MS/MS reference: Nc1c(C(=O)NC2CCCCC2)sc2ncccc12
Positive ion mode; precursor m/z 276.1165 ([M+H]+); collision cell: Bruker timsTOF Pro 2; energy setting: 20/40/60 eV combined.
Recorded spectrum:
mzs: [105.0456, 122.0066, 124.0226, 134.0068, 147.0021, 149.0179, 151.0333, 176.0289, 177.0124, 276.1182]
intensities: [24, 3, 3, 3, 4, 39, 3, 3, 45, 100]
